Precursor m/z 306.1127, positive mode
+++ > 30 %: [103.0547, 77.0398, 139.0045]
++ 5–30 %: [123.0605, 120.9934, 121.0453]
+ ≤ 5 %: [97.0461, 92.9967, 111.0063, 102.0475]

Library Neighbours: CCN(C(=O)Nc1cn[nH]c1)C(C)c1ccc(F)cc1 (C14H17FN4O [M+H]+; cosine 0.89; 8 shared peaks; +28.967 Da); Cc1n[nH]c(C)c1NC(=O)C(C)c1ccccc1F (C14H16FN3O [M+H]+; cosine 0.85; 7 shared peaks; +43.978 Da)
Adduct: [M+H]+
Candidate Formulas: C17H17F2NS (+1.5 ppm), C16H16FNO4 (-3.0 ppm), C14H16ClN5O (+3.6 ppm), C12H12FN7O2 (+5.8 ppm); 44 CHNOPSFCl formulas within 10 ppm
Formula: C16H16FNO4
Fragments: 139.0045 C6H3O4+; 123.0605 C8H8F+; 103.0547 C8H7+
Smiles: CCN(C(=O)c1cc(C(=O)O)co1)C(C)c1ccc(F)cc1
Instrument: Bruker timsTOF Pro 2
Collision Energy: 60 eV
Ccs: 245.7
